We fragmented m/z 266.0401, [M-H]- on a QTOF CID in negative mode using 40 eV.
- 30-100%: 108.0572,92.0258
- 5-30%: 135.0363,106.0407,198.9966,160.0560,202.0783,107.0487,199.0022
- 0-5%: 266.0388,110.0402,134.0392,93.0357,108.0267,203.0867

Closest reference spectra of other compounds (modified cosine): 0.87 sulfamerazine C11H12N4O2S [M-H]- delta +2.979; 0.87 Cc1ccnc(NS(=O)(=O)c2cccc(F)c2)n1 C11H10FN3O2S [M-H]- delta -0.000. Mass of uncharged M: 267.0478. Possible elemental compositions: C11H10FN3O2S (-1.5 ppm), C5H13Cl2F2N5O (+3.2 ppm), C8H9ClF3N5 (-9.3 ppm); 34 CHNOPSFCl formulas within 10 ppm. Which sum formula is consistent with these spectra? C11H10FN3O2S. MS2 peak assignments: 108.0572 C5H6N3-; 106.0407 C5H4N3-; 92.0258 C4H2N3-. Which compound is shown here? 4-fluoro-N-(4-methylpyrimidin-2-yl)benzene-1-sulfonamide. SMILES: Cc1ccnc(NS(=O)(=O)c2ccc(F)cc2)n1.
